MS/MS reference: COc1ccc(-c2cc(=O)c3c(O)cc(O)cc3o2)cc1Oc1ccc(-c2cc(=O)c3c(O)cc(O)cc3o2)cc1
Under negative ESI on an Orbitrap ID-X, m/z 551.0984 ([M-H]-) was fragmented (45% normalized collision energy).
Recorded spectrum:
536.0735,100.0 = C30H16O10-
551.0970,36.2 = C31H19O10-
535.0661,26.6 = C30H15O10-
483.1072,24.1
468.0836,13.0
283.0237,8.7 = C15H7O6-
255.0292,8.1 = C14H7O5-
507.1067,6.2 = C30H19O8-
